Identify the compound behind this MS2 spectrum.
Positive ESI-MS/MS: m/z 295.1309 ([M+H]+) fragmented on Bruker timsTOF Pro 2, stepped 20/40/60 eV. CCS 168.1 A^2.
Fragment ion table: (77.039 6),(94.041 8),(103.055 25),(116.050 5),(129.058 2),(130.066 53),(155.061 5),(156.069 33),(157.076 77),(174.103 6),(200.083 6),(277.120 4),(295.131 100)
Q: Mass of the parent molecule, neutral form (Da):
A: 294.1229
Q: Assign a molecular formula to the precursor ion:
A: C15H15N6O+
Q: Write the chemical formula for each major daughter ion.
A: 200.083 C11H10N3O+, 174.103 C10H12N3+, 157.076 C10H9N2+, 156.069 C10H8N2+, 155.061 C10H7N2+, 116.050 C8H6N+, 94.041 C4H4N3+, 77.039 C6H5+
Q: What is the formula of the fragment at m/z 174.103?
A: C10H12N3+
Q: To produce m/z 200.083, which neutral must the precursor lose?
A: C4H5N3
Q: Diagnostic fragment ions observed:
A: 77.039 = phenyl
Q: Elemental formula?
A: C15H14N6O
Q: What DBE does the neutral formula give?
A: 12
Q: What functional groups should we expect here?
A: amide, aniline nitrogen, benzene ring, imidazole
Q: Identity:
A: 3-amino-N-{[2-(1H-imidazol-1-yl)phenyl]methyl}pyrazine-2-carboxamide
Q: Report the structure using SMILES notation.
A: Nc1nccnc1C(=O)NCc1ccccc1-n1ccnc1
